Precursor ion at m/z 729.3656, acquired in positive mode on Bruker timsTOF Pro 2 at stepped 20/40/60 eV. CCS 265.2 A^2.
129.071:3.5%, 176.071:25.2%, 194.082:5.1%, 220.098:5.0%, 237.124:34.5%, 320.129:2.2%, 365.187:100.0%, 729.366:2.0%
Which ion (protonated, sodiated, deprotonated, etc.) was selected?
[2M+H]+
Best-fit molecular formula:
C22H24N2O3
Looking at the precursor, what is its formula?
C44H49N4O6+
MS2 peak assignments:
365.187 C22H25N2O3+, 237.124 C12H17N2O3+, 176.071 C10H10NO2+
Which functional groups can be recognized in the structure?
amide, benzene ring, morpholine
Tentative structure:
CN(C)C(=O)c1cccc(C(=O)N2CCOC3(CCc4ccccc43)C2)c1
